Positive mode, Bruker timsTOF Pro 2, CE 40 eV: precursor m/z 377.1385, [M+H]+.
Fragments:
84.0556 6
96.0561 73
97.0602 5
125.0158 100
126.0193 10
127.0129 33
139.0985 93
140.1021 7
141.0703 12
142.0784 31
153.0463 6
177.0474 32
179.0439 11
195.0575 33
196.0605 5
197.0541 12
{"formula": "C18H21ClN4O3", "smiles": "c12nnc(C)n1CC(C(=O)O)N(C(=O)CC(C)Cc1ccc(Cl)cc1)C2"}
